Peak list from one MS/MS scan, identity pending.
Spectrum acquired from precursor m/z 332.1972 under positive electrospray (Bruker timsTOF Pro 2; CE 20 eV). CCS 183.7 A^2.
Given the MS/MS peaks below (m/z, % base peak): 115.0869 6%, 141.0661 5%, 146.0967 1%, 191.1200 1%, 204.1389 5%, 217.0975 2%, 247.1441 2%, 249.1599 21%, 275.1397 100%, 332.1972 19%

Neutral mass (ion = [M+H]+): 332.1972 - 1.0073 = 331.1899 Da.
Searched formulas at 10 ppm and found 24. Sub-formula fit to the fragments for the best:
C10H27ClFN7O2 +0.1 ppm, 76%
C9H27FN7O3P +0.7 ppm, 96%
C18H25N3O3 +1.0 ppm, 99%
C11H25N9OS -1.1 ppm, 91%
C13H26ClN7O +3.6 ppm, 92%
Rather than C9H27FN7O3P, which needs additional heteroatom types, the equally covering C18H25N3O3 is selected (+1.0 ppm, RDBE 8).
Fragment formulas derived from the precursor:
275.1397 C15H19N2O3+, loss of C3H7N
249.1599 C14H21N2O2+, loss of C4H5NO
204.1389 C13H18NO+, loss of C5H8N2O2
141.0661 C6H9N2O2+, loss of C12H17NO
115.0869 C5H11N2O+, loss of C13H15NO2
Match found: C18H25N3O3 / CC1COC(c2ccccc2)C(C)N1CC(=O)NC(=O)NC1CC1
Isomeric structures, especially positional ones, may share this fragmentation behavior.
